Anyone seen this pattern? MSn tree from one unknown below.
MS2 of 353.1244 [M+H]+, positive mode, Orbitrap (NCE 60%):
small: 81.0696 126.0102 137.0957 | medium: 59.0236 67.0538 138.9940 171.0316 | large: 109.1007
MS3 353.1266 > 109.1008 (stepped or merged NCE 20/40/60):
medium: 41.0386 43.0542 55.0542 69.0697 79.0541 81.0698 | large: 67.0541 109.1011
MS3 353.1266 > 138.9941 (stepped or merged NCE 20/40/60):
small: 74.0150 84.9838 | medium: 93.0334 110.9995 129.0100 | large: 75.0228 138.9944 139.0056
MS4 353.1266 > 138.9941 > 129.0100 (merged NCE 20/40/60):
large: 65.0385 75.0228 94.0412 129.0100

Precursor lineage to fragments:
C17H22ClN2O4+ -(C9H9ClN2O4)-> C8H13+
C17H22ClN2O4+ -(C10H18N2O3)-> C7H4ClO+
Q: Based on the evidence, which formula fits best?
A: C17H21ClN2O4
Q: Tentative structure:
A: c1cccc(C(=O)NNC(=O)C2CCC(C)(C(=O)O)C2(C)C)c1Cl
